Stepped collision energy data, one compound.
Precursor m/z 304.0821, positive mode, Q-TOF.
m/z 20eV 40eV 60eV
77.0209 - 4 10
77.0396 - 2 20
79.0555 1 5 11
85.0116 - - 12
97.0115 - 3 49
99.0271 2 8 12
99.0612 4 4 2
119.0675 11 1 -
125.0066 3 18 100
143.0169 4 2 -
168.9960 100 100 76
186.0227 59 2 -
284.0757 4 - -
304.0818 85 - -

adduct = [M+H]+
fragments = 186.0227 C7H8NO3S+, 168.9960 C7H5O3S+, 119.0675 C6H9F2+
formula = C13H15F2NO3S
smiles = C=CCC(C)(NC(=O)c1cc(C)c(C(=O)O)s1)C(F)F
